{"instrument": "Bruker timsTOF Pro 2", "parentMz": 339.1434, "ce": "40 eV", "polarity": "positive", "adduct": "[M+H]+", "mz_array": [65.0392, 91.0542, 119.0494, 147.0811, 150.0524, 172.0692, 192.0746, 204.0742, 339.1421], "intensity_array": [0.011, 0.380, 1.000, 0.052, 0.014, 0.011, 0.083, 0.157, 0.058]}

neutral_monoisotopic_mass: 338.1354
Which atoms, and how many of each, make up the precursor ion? C16H18F3N4O+
Key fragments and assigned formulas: 204.0742 C8H9F3N3+; 192.0746 C7H9F3N3+; 119.0494 C8H7O+; 91.0542 C7H7+
What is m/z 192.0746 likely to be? C7H9F3N3+
Mass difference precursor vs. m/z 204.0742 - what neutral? C8H9NO
Give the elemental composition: C16H17F3N4O
Degrees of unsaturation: 9
What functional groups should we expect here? amide, benzene ring, trifluoromethyl
SMILES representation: Cc1cccc(C(=O)NCc2nnc3n2CCC(C(F)(F)F)C3)c1
